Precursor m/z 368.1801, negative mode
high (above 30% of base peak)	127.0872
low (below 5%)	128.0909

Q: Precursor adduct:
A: [M+HCOO]-
Q: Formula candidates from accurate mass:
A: C14H24F3N3O2 (-0.5 ppm), C19H27ClFN (+0.9 ppm), C16H28ClF2NO (-2.6 ppm), C9H22FN9O3 (-3.3 ppm); 22 CHNOPSFCl formulas within 10 ppm
Q: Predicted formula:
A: C14H24F3N3O2
Q: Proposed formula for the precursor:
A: C15H25F3N3O4-
Q: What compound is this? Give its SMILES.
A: CC(C)(C)CC(NC(=O)N1CCC(C(N)=O)CC1)C(F)(F)F
Q: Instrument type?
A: Bruker timsTOF Pro 2
Q: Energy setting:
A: 40 eV
Q: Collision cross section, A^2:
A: 177.6
